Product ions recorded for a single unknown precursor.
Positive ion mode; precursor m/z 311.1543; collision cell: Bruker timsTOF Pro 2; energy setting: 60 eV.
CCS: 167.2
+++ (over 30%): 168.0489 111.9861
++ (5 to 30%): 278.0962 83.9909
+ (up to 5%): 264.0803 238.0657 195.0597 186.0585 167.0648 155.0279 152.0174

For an [M+H]+ ion, the uncharged species has mass 311.1543 - 1.0073 = 310.1470 Da.
Candidates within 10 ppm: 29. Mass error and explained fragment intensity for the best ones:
C12H16F2N8 +1.4 ppm, 57%
C11H23FN4O3S -1.5 ppm, 66%
C14H22N4O2S +2.2 ppm, 100%
C9H23ClN8S +4.9 ppm, 98%
Top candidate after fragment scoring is C14H22N4O2S at +2.2 ppm with RDBE 6.
What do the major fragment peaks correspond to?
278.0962 C13H16N3O2S+, loss of CH7N
264.0803 C12H14N3O2S+, loss of C2H9N
168.0489 C8H10NOS+, loss of C6H13N3O
167.0648 C8H11N2S+, loss of C6H12N2O2
152.0174 C7H6NOS+, loss of C7H17N3O
111.9861 C4H2NOS+, loss of C10H21N3O
83.9909 C3H2NS+, loss of C11H21N3O2
Candidate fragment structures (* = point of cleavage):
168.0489 *C(=O)c1csc(C(C)(C)C)n1
111.9861 *C(=O)c1csc(*)n1
83.9909 *c1csc(*)n1
Solution: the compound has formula C14H22N4O2S and SMILES CC(C)(C)c1nc(C(=O)N2CCCN(C(N)=O)CC2)cs1.
